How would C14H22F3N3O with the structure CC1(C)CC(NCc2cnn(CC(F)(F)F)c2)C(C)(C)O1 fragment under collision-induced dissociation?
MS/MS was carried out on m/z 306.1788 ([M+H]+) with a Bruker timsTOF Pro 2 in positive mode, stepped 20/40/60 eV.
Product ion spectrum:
93.045 77
110.021 47
163.048 999
250.117 272
306.179 21
CCS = 170.1
